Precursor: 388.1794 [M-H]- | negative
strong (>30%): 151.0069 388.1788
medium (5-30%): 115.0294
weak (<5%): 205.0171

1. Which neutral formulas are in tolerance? C21H28ClN3O2 (-0.8 ppm), C19H32FNO2S2 (+2.1 ppm), C18H29ClFN3O3 (-3.8 ppm), C27H23N3 (-6.5 ppm), C14H31NO11 (-7.8 ppm); 76 CHNOPSFCl formulas within 10 ppm
2. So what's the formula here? C21H28ClN3O2
3. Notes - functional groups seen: amide, alcohol, tertiary amine, nitrile, benzene ring, piperidine, aryl chloride
4. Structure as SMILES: N#Cc1ccc(NC(=O)CCN2CCCCC2C2CCCCC2O)cc1Cl
5. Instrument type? Bruker timsTOF Pro 2
6. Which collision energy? 20/40/60 eV combined
7. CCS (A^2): 206.7
